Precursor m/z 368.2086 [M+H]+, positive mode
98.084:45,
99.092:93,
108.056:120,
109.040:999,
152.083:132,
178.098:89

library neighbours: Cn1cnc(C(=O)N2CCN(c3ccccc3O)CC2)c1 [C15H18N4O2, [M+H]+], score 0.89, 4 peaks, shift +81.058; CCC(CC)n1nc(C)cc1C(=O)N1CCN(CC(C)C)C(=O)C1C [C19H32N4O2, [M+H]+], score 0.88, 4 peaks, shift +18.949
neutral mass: 367.2008
formula: C20H25N5O2
precursor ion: C20H26N5O2+
smiles: Cc1cc(C(=O)N2CCN(CC(=O)N3CCCc4ccccc43)CC2)[nH]n1
instrument: Bruker timsTOF Pro 2
collision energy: 60 eV
ccs: 197.2
